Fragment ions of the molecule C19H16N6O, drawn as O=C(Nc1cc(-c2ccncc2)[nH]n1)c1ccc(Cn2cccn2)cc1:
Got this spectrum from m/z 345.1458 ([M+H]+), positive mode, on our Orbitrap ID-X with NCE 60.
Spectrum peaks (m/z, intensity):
66.0463 9, 79.0416 26, 89.0385 31, 90.0463 52, 104.0494 10, 105.0334 12,
105.0446 13, 106.0650 14, 116.0494 55, 118.0412 100, 157.0759 20, 249.1135 61
